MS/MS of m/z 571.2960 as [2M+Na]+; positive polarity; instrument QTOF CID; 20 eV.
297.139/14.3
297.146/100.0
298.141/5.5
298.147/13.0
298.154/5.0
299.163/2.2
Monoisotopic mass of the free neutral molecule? 274.1542
Molecular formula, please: C13H18N6O
Calculated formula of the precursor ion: C26H36N12NaO2+
DBE: 8
